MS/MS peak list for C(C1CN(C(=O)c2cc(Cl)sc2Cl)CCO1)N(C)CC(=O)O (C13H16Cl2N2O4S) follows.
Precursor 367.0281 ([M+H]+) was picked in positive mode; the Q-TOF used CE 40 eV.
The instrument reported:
# high, >30%
178.913
# mid, 5-30%
128.072 222.939
# low, <5%
100.076 102.056 150.917 221.954
Collision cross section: 175.9
